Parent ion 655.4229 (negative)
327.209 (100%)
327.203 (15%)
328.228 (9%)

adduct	[2M-H]-
formula	C20H28N2O2
fragments	327.209 C20H27N2O2-
instrument	Bruker timsTOF Pro 2
collision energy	20 eV
ccs	257.4
